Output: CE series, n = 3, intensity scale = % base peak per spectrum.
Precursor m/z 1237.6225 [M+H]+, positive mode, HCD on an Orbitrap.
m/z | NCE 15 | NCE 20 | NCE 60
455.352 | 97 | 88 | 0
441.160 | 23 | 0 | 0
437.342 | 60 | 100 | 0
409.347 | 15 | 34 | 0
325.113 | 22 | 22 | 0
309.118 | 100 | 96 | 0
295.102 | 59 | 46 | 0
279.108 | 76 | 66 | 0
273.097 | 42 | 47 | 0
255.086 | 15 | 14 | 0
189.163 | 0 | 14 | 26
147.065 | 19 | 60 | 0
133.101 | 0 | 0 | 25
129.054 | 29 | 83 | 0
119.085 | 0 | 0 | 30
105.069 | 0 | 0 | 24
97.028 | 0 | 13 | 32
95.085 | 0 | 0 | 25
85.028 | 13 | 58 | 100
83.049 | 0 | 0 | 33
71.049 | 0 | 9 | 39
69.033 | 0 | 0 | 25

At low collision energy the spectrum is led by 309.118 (C12H21O9+); at high energy, 85.028 (C4H5O2+) takes over.
What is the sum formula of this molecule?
C59H96O27
Assign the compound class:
Prenol lipids
Which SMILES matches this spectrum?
CC1OC(OCC2OC(OCC3OC(OC(=O)C45CCC(C)(C)CC4C4=CCC6C7(C)CCC(OC8OCC(O)C(O)C8OC8OC(CO)C(O)C(O)C8O)C(C)(CO)C7CCC6(C)C4(C)CC5)C(O)C(O)C3O)C(O)C(O)C2O)C(O)C(O)C1O
Known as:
Cauloside F
Most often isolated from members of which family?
Ranunculaceae
